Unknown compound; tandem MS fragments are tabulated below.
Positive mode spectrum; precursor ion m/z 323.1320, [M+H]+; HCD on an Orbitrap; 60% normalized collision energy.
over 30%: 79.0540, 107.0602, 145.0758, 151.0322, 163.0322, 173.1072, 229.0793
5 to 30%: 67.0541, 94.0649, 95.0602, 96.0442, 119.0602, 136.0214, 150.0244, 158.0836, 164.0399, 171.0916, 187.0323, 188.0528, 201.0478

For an [M+H]+ ion, the uncharged species has mass 323.1320 - 1.0073 = 322.1247 Da.
21 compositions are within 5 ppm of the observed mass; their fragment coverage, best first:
C8H16F2N10S -0.3 ppm, 97%
C18H18N4S -1.5 ppm, 97%
C17H20ClFN2O -0.3 ppm, 95%
C14H21ClF2N2O2 -3.8 ppm, 67%
C10H14N10O3 -1.0 ppm, 66%
Candidate C18H18N4S preferred (-1.5 ppm, RDBE 12); candidates such as C8H16F2N10S achieve the same coverage only with more heteroatom kinds.
Main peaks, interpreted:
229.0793 C13H13N2S+, loss of C5H6N2
173.1072 C11H13N2+, loss of C7H6N2S
163.0322 C8H7N2S+, loss of C10H12N2
151.0322 C7H7N2S+, loss of C11H12N2
145.0758 C9H9N2+, loss of C9H10N2S
107.0602 C6H7N2+, loss of C12H12N2S
95.0602 C5H7N2+, loss of C13H12N2S
79.0540 C6H7+, loss of C12H12N4S
67.0541 C5H7+, loss of C13H12N4S
The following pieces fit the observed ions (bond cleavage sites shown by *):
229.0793 *CC1CCN(c2nc3ccccc3s2)C1C*
173.1072 *CCC1CN(c2ccccn2)CC1*
163.0322 *CN(*)c1nc2ccccc2s1
151.0322 *N(*)c1nc2ccccc2s1
Taken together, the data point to c1ccc(N2CC3CCN(c4nc5ccccc5s4)C3C2)nc1 (C18H18N4S).
